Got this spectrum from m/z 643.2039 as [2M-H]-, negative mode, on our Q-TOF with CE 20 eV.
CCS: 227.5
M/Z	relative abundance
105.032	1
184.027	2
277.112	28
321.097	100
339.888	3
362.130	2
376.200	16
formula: C17H14N4O3
fragments: 321.097 C17H13N4O3-, 277.112 C16H13N4O-
smiles: O=C(O)Cc1cccc(NC(=O)c2ncn(-c3ccccc3)n2)c1
